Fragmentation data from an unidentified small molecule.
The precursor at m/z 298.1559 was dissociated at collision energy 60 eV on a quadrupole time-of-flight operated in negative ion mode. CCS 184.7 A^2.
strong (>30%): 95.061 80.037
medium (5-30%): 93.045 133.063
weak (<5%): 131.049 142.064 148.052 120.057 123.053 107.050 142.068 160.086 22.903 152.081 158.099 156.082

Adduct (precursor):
[M-H]-
Give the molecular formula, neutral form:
C17H21N3O2
Proposed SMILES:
[nH]1cnc(CC)c1C(=O)N1CCOC(C)(c2ccccc2)C1
